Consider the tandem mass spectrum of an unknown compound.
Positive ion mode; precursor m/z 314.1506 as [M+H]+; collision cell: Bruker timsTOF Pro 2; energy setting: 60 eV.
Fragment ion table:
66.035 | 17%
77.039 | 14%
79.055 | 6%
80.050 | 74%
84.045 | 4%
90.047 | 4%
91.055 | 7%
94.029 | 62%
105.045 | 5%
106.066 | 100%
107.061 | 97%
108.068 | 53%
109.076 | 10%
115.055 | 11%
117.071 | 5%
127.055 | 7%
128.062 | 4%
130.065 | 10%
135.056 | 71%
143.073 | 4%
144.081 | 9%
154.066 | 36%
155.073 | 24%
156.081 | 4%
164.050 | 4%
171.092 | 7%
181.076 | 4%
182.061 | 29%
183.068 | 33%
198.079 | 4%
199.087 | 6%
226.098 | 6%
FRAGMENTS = 154.066 C11H8N+; 135.056 C7H7N2O+; 108.068 C6H8N2+; 107.061 C6H7N2+; 106.066 C7H8N+
DIAGNOSTIC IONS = 91.055 = benzyl/tropylium; 77.039 = phenyl
FORMULA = C17H19N3O3
GROUPS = carboxylic acid; amide; benzene ring; pyrimidine
SMILES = Cc1ncc(C(=O)Nc2ccc(CC(C)C(=O)O)cc2)c(C)n1
